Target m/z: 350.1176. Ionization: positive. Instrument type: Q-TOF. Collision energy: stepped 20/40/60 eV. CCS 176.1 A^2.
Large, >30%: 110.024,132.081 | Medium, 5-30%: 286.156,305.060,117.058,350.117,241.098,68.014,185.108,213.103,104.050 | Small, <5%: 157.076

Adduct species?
[M+H]+
What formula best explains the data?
C16H19N3O4S
What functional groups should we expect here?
amide, sulfonamide, benzene ring
Predicted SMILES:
Cc1ocnc1C(=O)N1CCCc2ccc(S(=O)(=O)N(C)C)cc21
